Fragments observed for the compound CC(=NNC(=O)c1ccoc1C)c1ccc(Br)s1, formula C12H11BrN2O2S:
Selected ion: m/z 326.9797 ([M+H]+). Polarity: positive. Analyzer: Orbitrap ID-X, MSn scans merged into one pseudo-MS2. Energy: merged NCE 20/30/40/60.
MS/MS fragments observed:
{201.9321, 100%}
{81.9871, 49%}
{116.9334, 38%}
{109.0283, 31%}
{326.9799, 22%}
{160.9057, 11%}
{123.0138, 9%}
{43.0178, 9%}
{186.9088, 7%}
{148.9057, 6%}
{53.0385, 4%}
{165.0658, 4%}
